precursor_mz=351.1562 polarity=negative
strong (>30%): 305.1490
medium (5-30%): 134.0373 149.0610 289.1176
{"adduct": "[M+HCOO]-", "formula": "C16H22N2O4", "smiles": "COc1cc(C=CC(=O)NCCCCNC(C)=O)ccc1O", "instrument": "Orbitrap ID-X", "collision_energy": "stepped or merged NCE 15/20/60"}
